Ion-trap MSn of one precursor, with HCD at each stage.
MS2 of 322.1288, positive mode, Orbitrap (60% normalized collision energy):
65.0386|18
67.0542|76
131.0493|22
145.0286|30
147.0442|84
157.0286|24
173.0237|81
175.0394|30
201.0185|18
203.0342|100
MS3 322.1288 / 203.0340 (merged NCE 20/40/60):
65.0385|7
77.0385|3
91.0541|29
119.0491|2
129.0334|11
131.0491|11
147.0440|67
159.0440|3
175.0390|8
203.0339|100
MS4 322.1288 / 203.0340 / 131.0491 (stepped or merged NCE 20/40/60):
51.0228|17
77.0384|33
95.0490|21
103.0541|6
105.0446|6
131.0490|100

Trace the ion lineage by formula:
C16H20NO6+, minus C5H13NO2 gives C11H7O4+
ADDUCT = [M+NH4]+
FORMULA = C16H16O6
CLASS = Furanocoumarins
NP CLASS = Shikimates and Phenylpropanoids / Coumarins / Furocoumarins
NAME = Heraclenol
SMILES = CC(C)(O)C(O)COc1c2occc2cc2ccc(=O)oc12
REPORTED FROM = Skimmia laureola, Rhadinothamnus rudis, Metrodorea flavida, Decatropis bicolor, among others
